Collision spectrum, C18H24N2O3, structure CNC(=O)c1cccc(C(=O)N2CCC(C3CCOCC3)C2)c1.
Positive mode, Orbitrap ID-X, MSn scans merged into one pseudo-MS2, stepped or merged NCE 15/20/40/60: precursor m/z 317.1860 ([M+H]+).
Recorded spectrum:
S (over 30%)	317.1862 [C18H25N2O3+]; 106.0648 [C7H8N+]; 162.0548 [C9H8NO2+]
M (5 to 30%)	134.0598 [C8H8NO+]; 133.0282 [C8H5O2+]; 152.0702 [C8H10NO2+]; 149.0231; 105.0333 [C7H5O+]; 286.1439 [C17H20NO3+]; 65.0384 [C5H5+]; 51.0229 [C4H3+]; 75.0228 [C6H3+]
W (up to 5%)	95.0490 [C6H7O+]; 77.0384 [C6H5+]; 103.0175 [C7H3O+]; 123.0439; 79.0539 [C6H7+]; 111.0438
